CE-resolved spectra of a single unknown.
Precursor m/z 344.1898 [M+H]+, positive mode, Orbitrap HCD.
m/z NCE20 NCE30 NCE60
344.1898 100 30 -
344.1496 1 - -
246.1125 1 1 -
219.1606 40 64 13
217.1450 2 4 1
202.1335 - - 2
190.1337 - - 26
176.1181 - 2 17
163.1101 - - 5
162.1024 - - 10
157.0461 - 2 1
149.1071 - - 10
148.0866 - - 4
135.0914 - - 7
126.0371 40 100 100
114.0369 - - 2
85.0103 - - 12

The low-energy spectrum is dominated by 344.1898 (C18H26N5S+), the high-energy spectrum by 126.0371 (C6H8NS+).
Fragments: 219.1606 C12H19N4+; 190.1337 C11H16N3+; 176.1181 C10H14N3+; 162.1024 C9H12N3+; 126.0371 C6H8NS+
Formula: C18H25N5S
Smiles: C1CN(c2ncnc3c2CCCC3)CCN1Cc1sc(C)nc1C
